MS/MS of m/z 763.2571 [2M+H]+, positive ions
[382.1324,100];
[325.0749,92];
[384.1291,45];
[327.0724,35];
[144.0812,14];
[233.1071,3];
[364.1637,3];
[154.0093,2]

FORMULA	C21H20ClN3O2
RDBE	13
SMILES	Cn1cc(CC(=O)Nc2ccc(Cl)c(C(=O)NC3CC3)c2)c2ccccc21
INSTRUMENT	Bruker timsTOF Pro 2
COLLISION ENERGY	20/40/60 eV combined
CCS	259.0
